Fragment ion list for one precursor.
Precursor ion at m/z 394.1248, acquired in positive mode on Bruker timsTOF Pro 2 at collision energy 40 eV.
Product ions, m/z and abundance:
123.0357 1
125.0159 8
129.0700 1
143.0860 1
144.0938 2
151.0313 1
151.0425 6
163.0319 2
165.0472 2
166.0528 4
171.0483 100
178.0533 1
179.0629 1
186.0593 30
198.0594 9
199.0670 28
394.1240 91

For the [M+H]+ case the neutral comes to 394.1248 - 1.0073 = 393.1175 Da.
Formula: C18H18ClF2N5O, +1.9 ppm, RDBE 11 (one of 144 candidates at 10 ppm).
My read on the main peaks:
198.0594 C7H6F2N5+, loss of C11H13ClO
186.0593 C6H6F2N5+, loss of C12H13ClO
171.0483 C6H5F2N4+, loss of C12H14ClNO
166.0528 C6H5FN5+, loss of C12H14ClFO
Substructures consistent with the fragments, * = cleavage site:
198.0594 *CNc1ccc2nnc(C(F)F)n2n1
186.0593 *Nc1ccc2nnc(C(F)F)n2n1
171.0483 *c1ccc2nnc(C(F)F)n2n1
Our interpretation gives N-{[4-(3-chlorophenyl)oxan-4-yl]methyl}-3-(difluoromethyl)-[1,2,4]triazolo[4,3-b]pyridazin-6-amine (C18H18ClF2N5O): FC(F)c1nnc2ccc(NCC3(c4cccc(Cl)c4)CCOCC3)nn12
